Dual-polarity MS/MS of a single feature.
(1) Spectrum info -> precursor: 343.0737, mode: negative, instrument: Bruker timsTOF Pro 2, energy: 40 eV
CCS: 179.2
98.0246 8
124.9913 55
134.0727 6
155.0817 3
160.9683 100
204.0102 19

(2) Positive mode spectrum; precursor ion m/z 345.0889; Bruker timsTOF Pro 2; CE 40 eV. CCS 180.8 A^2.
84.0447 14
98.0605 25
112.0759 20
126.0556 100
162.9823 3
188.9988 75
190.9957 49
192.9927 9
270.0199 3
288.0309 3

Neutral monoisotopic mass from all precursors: 344.0810 from 343.0737 as [M-H]-; 344.0816 from 345.0889 as [M+H]+.
Q: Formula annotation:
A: C14H18Cl2N4O2
Q: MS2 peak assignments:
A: from the [M-H]- precursor, 204.0102 C7H8Cl2N3-, 160.9683 C5H3Cl2N2-, 134.0727 C7H8N3-, 124.9913 C5H2ClN2-, 98.0246 C4H4NO2-
Q: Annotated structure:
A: CCN1CC(C(=O)NCCNc2ncc(Cl)cc2Cl)CC1=O
